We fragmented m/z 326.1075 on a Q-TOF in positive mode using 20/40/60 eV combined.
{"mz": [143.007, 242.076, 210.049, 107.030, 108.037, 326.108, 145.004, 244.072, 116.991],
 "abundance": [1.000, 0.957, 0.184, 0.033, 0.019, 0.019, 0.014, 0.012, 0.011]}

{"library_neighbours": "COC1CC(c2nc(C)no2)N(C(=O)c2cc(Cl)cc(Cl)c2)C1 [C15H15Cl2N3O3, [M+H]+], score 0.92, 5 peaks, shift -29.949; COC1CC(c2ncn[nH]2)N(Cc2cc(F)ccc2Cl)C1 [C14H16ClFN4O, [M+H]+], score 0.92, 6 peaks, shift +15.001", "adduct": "[M+H]+", "neutral_mass": "325.0993", "candidate_formulas": "C11H19NO10 (-2.1 ppm), C15H17ClFN3O2 (+2.7 ppm), C8H19F3N3O5P (-3.7 ppm), C15H19NO5S (+5.6 ppm), C9H17F5N3O2P (+7.3 ppm); 59 CHNOPSFCl formulas within 10 ppm", "formula": "C15H17ClFN3O2", "smiles": "COC1CC(c2nc(C)no2)N(Cc2c(F)cccc2Cl)C1"}
